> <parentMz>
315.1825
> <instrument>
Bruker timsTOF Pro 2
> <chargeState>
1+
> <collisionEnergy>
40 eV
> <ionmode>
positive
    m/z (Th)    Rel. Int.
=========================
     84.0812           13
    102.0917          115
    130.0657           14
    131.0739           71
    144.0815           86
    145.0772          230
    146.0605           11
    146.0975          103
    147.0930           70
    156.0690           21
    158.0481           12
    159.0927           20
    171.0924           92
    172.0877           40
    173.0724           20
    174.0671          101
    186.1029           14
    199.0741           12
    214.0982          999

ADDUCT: [M+H]+
PRECURSOR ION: C17H23N4O2+
FRAGMENTS: 214.0982 C12H12N3O+, 174.0671 C9H8N3O+, 172.0877 C10H10N3+, 171.0924 C11H11N2+, 102.0917 C5H12NO+
FORMULA: C17H22N4O2
GROUPS: urea; benzene ring; morpholine; pyrazole
SMILES: Cc1ccc(-n2nc(NC(=O)N3CCOCC3C)cc2C)cc1
